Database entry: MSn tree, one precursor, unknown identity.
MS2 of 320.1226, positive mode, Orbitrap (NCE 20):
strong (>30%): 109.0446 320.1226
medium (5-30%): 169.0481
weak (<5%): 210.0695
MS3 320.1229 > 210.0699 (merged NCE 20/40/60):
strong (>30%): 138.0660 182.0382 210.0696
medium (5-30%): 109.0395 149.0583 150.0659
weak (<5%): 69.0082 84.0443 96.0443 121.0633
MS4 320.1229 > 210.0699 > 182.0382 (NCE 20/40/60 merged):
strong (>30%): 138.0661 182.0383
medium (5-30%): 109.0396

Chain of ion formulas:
C16H19FN3OS+ -(C7H7F)-> C9H12N3OS+ -(C2H4)-> C7H8N3OS+
Ionization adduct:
[M+H]+
Identify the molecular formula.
C16H18FN3OS
Molecular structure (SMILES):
Cc1cc(=O)n(Cc2cccc(F)c2)c(N2CCSCC2)n1
